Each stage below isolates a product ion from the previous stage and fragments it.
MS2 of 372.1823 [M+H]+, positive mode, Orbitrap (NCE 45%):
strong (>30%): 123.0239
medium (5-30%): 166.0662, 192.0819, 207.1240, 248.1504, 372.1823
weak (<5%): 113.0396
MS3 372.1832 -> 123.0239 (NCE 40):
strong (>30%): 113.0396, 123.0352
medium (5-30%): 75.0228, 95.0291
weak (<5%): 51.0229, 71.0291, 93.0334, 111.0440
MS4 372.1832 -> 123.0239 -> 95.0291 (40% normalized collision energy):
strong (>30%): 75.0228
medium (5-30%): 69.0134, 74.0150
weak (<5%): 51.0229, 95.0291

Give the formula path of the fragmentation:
C19H23FN5O2+ -(C12H19N5O)-> C7H4FO+ -(CO)-> C6H4F+
What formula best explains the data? C19H22FN5O2. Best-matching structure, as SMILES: c1(C(=O)N2CCN(c3cc(N4CCOCC4)ncn3)CC2)cccc(F)c1.
